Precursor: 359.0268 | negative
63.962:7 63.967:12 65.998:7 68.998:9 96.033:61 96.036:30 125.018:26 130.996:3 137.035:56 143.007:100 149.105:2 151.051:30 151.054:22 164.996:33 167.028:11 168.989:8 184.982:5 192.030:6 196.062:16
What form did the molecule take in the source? [M-H]-. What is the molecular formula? C14H14ClFN2O4S. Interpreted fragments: 151.051 C7H7N2O2-, 143.007 C7H5ClF-, 137.035 C6H5N2O2-, 96.033 C4H4N2O-, 65.998 C3NO-, 63.962 O2S-. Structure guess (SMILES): n1oc(NC(=O)C(C)S(=O)(=O)Cc2c(F)cccc2Cl)cc1C. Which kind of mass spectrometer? Bruker timsTOF Pro 2. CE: 60 eV. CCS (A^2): 179.0.
